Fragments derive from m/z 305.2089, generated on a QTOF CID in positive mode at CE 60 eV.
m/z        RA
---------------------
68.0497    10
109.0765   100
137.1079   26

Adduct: [M+H]+
Proposed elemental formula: C15H24N6O
Putative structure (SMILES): Cc1c(CN2CCOC(c3nc(C)n[nH]3)C2)c(C)nn1CC
